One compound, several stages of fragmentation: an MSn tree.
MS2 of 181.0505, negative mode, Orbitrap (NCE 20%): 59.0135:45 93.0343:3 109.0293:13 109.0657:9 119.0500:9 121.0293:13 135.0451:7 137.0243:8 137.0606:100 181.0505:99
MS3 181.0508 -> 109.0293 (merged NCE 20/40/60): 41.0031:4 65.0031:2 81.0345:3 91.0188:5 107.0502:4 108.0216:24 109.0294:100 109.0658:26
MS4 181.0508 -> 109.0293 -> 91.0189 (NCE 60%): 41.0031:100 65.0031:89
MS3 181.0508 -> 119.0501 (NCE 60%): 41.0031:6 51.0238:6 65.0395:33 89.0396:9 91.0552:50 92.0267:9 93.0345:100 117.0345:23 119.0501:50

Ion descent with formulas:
C9H9O4- -(C3H4O2)-> C6H5O2- -(H2O)-> C6H3O-
C9H9O4- -(CH2O3)-> C8H7O-
1. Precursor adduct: [M-H]-
2. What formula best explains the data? C9H10O4
3. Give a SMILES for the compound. O=C(O)CCc1ccc(O)c(O)c1
4. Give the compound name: Dihydrocaffeic acid
